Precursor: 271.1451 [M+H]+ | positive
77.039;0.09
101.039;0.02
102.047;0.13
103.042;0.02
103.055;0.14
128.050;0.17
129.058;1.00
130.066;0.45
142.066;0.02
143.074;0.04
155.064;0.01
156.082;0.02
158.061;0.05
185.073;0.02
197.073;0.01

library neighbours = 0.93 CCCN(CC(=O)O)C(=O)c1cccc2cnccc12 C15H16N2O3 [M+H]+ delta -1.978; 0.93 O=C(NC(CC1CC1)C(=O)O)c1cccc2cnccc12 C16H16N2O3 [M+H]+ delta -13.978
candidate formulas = C14H23O3P (-2.4 ppm), C16H18N2O2 (+3.7 ppm), C11H19ClN6 (+6.9 ppm), C12H24ClFO3 (-7.3 ppm); 20 CHNOPSFCl formulas within 10 ppm
formula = C16H18N2O2
fragments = 158.061 C10H8NO+, 130.066 C9H8N+, 129.058 C9H7N+, 128.050 C9H6N+, 77.039 C6H5+
smiles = CC1COCCN(C(=O)c2ccc3ncccc3c2)C1
instrument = Bruker timsTOF Pro 2
collision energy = 60 eV
ccs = 168.4
